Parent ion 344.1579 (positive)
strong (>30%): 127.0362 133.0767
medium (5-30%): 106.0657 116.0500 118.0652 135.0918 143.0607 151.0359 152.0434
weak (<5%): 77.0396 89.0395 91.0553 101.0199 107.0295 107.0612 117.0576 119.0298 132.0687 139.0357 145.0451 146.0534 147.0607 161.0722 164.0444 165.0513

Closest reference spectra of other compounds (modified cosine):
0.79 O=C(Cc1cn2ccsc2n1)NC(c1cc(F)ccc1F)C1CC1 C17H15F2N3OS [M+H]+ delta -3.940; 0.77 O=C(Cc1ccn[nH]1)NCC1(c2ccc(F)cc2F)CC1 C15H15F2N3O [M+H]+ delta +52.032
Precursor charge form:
[M+H]+
Neutral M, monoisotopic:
343.1496
Which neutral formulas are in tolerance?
C16H20F3N3O2 (-0.4 ppm), C19H19F2N3O (+2.9 ppm), C13H30ClN3OS2 (-3.7 ppm), C12H16F3N9 (+7.4 ppm); 49 CHNOPSFCl formulas within 10 ppm
Assigned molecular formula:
C19H19F2N3O
Which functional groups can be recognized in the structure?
aniline nitrogen, urea, benzene ring, aryl fluoride
Candidate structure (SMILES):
NC(=O)N1CCc2ccc(NC3CC(c4cc(F)cc(F)c4)C3)cc21
Instrument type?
Bruker timsTOF Pro 2
Collision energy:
60 eV
CCS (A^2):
187.8
